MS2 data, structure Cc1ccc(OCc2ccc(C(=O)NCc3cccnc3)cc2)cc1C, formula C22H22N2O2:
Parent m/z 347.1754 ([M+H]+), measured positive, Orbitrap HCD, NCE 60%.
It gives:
mz,intensity,formula
90.0460,21,C7H6+
91.0538,39,C7H7+
92.0491,12,C6H6N+
106.0648,6,C7H8N+
107.0600,24,C6H7N2+
108.0678,21,C6H8N2+
110.0597,4,
118.0409,100,C8H6O+
119.0488,19,C8H7O+
134.0597,11,C8H8NO+
180.0807,3,
197.1072,5,C13H13N2+
198.1148,10,C13H14N2+
207.0915,6,C14H11N2+
208.0993,13,C14H12N2+
209.1070,2,C14H13N2+
225.1020,4,C14H13N2O+
226.1099,58,C14H14N2O+
